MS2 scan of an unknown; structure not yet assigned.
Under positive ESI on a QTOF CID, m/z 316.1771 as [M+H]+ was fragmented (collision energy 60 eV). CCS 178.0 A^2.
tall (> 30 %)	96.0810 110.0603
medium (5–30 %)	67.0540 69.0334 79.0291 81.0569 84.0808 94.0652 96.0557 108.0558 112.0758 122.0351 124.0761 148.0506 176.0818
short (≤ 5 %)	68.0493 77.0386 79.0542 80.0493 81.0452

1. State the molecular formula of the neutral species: C16H21N5O2
2. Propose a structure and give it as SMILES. c1(C)oc(CN2CCC(C(=O)Nc3ncccn3)CC2)nc1C
3. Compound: 1-[(4,5-dimethyl-1,3-oxazol-2-yl)methyl]-N-(pyrimidin-2-yl)piperidine-4-carboxamide
